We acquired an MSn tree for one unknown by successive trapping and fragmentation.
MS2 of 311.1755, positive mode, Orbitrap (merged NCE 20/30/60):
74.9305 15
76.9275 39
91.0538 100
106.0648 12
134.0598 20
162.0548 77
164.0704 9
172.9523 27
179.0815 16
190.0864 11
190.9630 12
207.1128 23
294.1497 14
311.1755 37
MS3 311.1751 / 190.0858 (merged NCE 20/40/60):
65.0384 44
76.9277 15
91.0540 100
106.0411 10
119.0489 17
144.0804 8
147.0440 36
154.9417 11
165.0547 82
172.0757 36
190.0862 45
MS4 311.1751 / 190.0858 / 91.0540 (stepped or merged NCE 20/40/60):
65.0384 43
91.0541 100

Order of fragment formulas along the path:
C19H23N2O2+, minus C8H11N gives C11H12NO2+, minus C4H5NO2 gives C7H7+
adduct: [M+H-H2O]+
formula: C19H24N2O3
class: Benzene and substituted derivatives / Benzoic acids and derivatives
smiles: CC(CCc1ccccc1)NCC(O)c1ccc(O)c(C(N)=O)c1
name: labetalol
